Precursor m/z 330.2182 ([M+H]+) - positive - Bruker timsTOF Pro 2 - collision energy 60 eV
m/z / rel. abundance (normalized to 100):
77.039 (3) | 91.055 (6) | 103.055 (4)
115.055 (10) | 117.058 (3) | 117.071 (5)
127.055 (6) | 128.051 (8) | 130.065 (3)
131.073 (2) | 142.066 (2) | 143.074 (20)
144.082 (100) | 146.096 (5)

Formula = C19H27N3O2
Smiles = COCCN1CCCN(C(=O)Cn2cc(C)c3ccccc32)CC1
